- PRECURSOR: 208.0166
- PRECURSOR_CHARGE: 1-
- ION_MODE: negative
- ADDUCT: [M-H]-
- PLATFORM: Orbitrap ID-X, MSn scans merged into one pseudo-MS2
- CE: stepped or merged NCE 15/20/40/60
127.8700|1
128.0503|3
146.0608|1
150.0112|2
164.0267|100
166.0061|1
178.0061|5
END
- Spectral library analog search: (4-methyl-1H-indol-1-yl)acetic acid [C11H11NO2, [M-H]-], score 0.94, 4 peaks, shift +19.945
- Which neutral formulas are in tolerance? C8H4FN3O3 (+1.0 ppm), C6H6F3N3S (+2.0 ppm), C10H8ClNO2 (-2.3 ppm); 6 CHNOPSFCl formulas within 5 ppm
- Formula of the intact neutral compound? C10H8ClNO2
- Assigned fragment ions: 164.0267 C9H7ClN-
- Structure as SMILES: O=C(O)Cc1cc2cc(Cl)ccc2[nH]1
